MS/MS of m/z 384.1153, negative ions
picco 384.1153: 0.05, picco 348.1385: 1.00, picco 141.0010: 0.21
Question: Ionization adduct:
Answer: [M+Cl]-
Question: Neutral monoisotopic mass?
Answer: 349.1460
Question: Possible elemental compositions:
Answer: C17H23N3O3S (-0.3 ppm), C14H27ClF3NOS (+1.4 ppm), C19H24ClNO3 (+4.1 ppm); 31 CHNOPSFCl formulas within 5 ppm
Question: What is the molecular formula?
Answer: C17H23N3O3S
Question: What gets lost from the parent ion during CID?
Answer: ClH (hydrogen chloride) to 348.1385
Question: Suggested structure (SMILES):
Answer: Cc1cc(NC(=O)CCCS(=O)(=O)c2ccccc2)n(C(C)C)n1
Question: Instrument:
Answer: Orbitrap ID-X
Question: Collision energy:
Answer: 15% (normalized)
